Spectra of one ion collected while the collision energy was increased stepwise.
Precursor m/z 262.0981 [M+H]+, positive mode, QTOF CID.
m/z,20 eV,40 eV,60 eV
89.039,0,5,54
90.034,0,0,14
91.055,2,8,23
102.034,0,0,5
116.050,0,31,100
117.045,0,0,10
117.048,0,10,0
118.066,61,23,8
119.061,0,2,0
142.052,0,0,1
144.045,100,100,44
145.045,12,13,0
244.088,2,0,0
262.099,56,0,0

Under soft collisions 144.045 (C9H6NO+) leads; under hard collisions 116.050 (C8H6N+) leads.
Fragments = 144.045 C9H6NO+, 118.066 C8H8N+, 117.045 C7H5N2+, 116.050 C8H6N+, 90.034 C6H4N+
Formula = C16H11N3O
Smiles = N#Cc1ccccc1NC(=O)c1c[nH]c2ccccc12
